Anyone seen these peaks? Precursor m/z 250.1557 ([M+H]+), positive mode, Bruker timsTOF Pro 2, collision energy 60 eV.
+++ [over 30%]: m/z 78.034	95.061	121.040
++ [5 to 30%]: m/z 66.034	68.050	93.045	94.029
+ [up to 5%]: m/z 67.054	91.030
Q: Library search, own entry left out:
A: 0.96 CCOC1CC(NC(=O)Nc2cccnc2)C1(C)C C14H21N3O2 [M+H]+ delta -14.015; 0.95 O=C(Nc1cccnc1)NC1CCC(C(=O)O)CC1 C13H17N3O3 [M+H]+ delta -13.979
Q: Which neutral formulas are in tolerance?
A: C10H20FN3O3 (-1.8 ppm), C13H19N3O2 (+2.8 ppm), C11H24NO3P (-3.8 ppm), C12H24ClNO2 (-4.5 ppm); 5 CHNOPSFCl formulas within 10 ppm
Q: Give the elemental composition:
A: C13H19N3O2
Q: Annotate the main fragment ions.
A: 121.040 C6H5N2O+; 95.061 C5H7N2+; 93.045 C5H5N2+; 78.034 C5H4N+; 68.050 C4H6N+
Q: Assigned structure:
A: CC1(CO)CCCC1NC(=O)Nc1cccnc1
